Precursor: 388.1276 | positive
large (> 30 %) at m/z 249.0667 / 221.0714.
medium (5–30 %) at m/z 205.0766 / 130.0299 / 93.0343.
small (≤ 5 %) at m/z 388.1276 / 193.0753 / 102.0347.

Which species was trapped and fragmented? [M+H]+
Elemental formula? C20H16F3N3O2
Main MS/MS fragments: 249.0667 C15H9N2O2+, 221.0714 C14H9N2O+, 205.0766 C14H9N2+
Resolved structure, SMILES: O=C(c1nn(-c2ccccc2)c(=O)c2ccccc12)N(CC(F)(F)F)C1CC1
Assigned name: N-cyclopropyl-4-oxo-3-phenyl-N-(2,2,2-trifluoroethyl)-3,4-dihydrophthalazine-1-carboxamide
Which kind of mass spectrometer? Bruker timsTOF Pro 2
Collision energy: 40 eV
CCS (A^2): 183.3
